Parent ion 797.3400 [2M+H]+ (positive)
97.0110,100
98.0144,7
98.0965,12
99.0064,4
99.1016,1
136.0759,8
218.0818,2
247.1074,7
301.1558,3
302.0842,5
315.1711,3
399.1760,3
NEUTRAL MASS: 398.1664
FORMULA: C22H26N2O3S
SMILES: COc1ccc(N(Cc2cccs2)C(=O)C2CC(=O)N(C3CCCC3)C2)cc1
INSTRUMENT: Bruker timsTOF Pro 2
COLLISION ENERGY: 60 eV
CCS: 288.9
